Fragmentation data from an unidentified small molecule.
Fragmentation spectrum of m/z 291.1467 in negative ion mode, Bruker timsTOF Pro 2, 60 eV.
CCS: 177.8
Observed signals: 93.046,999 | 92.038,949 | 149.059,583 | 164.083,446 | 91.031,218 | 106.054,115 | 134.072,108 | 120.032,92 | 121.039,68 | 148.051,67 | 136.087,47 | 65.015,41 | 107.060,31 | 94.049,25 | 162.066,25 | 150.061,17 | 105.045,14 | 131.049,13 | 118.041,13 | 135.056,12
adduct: [M-H]-
precursor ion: C14H19N4O3-
formula: C14H20N4O3
rdbe: 7
groups: amide, urea, pyridine
smiles: CN(C)C(=O)c1cc(NC(=O)NCC2CCCO2)ccn1
